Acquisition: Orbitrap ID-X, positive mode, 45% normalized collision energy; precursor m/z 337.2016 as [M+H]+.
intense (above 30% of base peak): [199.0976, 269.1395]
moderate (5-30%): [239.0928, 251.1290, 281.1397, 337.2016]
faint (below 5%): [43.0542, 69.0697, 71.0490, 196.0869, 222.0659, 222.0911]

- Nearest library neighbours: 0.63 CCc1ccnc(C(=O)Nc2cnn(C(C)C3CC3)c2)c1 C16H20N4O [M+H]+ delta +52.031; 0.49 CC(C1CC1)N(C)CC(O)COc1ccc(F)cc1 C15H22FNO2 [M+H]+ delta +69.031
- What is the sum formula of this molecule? C20H24N4O
- Which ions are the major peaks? 281.1397 C16H17N4O+; 269.1395 C15H17N4O+; 251.1290 C15H15N4+; 239.0928 C13H11N4O+; 199.0976 C11H11N4+
- Identify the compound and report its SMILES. CCCc1nc(-c2cc3ccc(C)cc3nc2NC2CCCC2)no1
